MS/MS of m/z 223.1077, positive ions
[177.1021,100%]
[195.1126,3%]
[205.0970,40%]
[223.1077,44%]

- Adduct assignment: [M+H]+
- Neutral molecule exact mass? 222.1004
- Which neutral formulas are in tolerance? C11H14N2O3 (-0.1 ppm), C9H16F2N2S (+0.9 ppm), C6H15ClN6O (+3.8 ppm)
- Based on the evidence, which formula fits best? C11H14N2O3
- Assign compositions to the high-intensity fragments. 205.0970 C11H13N2O2+, 195.1126 C10H15N2O2+, 177.1021 C10H13N2O+
- Propose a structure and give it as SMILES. O=C(O)Cn1nc2c(cc1=O)CCCCC2
- MS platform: Orbitrap ID-X
- Energy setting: NCE 20
